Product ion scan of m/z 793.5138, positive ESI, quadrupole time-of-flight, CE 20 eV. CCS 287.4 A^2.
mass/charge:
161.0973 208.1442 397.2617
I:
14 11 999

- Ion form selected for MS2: [2M+H]+
- Calc. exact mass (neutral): 396.2525
- What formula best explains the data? C23H32N4O2
- Contained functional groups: lactam; secondary amine; benzene ring; pyrazole
- Which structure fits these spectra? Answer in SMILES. Cc1nn(C)c(C)c1C1C(CNCc2cccc3c2OC(C)(C)C3)CC(=O)N1C
